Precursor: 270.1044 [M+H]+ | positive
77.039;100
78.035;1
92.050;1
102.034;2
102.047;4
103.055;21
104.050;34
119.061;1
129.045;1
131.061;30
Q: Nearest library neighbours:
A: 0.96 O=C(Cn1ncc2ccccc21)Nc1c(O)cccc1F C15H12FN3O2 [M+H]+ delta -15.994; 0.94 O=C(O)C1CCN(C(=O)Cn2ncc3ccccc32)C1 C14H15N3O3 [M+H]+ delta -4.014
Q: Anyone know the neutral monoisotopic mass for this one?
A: 269.0964
Q: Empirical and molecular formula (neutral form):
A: C15H12FN3O
Q: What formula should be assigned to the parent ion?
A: C15H13FN3O+
Q: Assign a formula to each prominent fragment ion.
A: 131.061 C8H7N2+, 104.050 C7H6N+
Q: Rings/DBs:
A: 11
Q: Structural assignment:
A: c1cc(F)ccc1NC(=O)Cn1ncc2ccccc21
Q: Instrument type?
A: Bruker timsTOF Pro 2
Q: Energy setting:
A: 60 eV
Q: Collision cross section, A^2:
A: 161.5
